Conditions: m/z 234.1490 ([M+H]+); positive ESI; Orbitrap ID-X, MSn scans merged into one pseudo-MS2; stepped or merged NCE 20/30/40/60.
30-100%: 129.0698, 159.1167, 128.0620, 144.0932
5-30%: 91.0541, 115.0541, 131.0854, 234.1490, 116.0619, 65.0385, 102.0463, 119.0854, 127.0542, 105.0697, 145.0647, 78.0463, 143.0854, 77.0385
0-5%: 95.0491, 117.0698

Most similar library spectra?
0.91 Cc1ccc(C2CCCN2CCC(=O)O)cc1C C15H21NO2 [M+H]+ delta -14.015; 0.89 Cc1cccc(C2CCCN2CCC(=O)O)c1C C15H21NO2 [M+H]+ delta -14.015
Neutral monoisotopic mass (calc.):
233.1416
Possible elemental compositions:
C14H19NO2 (+0.6 ppm), C7H19N7S (-2.3 ppm), C11H20FNO3 (-4.3 ppm), C9H20ClN5 (+4.3 ppm)
What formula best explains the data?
C14H19NO2
Characteristic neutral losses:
C2H5NO2 (glycine) to 159.1167
Signature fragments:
91.0541 = benzyl/tropylium
What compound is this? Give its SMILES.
Cc1cccc(C2CCCN2CC(=O)O)c1C
